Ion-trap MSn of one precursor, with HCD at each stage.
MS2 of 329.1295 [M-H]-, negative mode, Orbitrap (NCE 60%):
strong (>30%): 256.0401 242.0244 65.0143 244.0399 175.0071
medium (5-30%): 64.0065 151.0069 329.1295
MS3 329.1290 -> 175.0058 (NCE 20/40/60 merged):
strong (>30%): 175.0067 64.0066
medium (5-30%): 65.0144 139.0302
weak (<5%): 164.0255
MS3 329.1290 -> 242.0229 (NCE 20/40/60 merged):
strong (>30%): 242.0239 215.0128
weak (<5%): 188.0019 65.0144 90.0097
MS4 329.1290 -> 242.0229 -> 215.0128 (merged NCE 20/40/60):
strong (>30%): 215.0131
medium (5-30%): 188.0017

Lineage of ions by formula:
C16H18ClN6- -(C5H13N)-> C11H5ClN5- -(CHN)-> C10H4ClN4-
Formula	C16H19ClN6
Smiles	CN(C)CCCNc1ncnc2c1cnn2-c1ccc(Cl)cc1
